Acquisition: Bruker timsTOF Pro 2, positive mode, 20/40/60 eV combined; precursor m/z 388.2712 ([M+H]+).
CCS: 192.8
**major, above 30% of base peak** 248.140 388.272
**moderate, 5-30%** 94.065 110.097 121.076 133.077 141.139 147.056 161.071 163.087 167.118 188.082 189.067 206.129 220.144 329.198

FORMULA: C21H33N5O2
RDBE: 8
SMILES: CCCN1C(=O)CCC(C(=O)N2CC3CCN(C)CC3C2)C1c1cncn1C
